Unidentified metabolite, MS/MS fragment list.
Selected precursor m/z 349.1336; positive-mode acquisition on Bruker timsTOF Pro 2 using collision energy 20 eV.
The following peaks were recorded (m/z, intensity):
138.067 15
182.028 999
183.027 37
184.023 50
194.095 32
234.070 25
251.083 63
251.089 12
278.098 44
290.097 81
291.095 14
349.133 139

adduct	[M+H]+
formula	C16H20N4O3S
smiles	CCc1nc(C2CCCN2C(=O)c2ccc(CNC(C)=O)s2)no1
